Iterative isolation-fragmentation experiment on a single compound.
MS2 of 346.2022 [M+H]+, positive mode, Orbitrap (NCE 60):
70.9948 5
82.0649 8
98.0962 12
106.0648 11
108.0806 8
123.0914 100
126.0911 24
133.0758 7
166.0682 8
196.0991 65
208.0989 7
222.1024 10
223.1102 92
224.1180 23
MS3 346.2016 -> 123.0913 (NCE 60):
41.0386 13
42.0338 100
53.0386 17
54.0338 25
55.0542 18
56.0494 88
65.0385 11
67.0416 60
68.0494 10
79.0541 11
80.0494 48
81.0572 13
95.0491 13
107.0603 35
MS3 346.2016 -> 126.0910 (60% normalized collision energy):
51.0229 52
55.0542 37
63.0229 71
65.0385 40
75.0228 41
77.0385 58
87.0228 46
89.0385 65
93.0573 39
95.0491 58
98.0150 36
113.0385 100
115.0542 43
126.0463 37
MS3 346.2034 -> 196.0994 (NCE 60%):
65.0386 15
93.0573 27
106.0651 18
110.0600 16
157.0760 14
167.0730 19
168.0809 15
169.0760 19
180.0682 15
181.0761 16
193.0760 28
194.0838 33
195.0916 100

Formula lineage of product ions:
C21H24N5+ -(C14H13N3)-> C7H11N2+
C21H24N5+ -(C8H12N3)-> C13H12N2+
Question: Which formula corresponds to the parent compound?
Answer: C21H23N5
Question: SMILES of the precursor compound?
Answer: Cn1nc(C(C)Nc2ccc(-c3cn4cccc(C)c4n3)cc2)cc1C
